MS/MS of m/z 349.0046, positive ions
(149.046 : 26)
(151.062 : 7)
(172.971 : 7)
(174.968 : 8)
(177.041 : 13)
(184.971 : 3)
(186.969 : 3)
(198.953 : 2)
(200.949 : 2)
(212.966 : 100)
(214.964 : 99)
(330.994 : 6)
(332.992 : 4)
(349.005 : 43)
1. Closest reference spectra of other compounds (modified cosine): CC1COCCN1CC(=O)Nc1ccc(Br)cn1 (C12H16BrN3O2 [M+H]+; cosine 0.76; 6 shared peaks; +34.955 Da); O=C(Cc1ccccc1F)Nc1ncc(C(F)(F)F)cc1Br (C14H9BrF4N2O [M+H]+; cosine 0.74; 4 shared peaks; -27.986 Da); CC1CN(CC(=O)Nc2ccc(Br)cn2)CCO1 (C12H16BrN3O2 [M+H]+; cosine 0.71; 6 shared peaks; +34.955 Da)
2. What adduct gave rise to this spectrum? [M+H]+
3. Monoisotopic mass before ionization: 347.9970
4. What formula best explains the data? C12H9BrN6O2
5. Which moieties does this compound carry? amide, pyridine, pyrazole, pyrimidine, aryl bromide
6. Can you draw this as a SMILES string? O=C(Cn1[nH]cc2c(=O)ncnc1-2)Nc1ccc(Br)cn1
7. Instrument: Bruker timsTOF Pro 2
8. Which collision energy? 20 eV
9. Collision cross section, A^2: 172.4
